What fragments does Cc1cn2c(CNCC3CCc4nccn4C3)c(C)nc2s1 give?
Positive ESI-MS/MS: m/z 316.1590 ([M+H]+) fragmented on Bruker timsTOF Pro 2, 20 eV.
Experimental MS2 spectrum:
153.048:307[C7H9N2S+] 164.118:502[C9H14N3+] 165.048:797[C8H9N2S+] 167.045:54 316.159:999[C16H22N5S+]
Ion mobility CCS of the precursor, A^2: 167.0
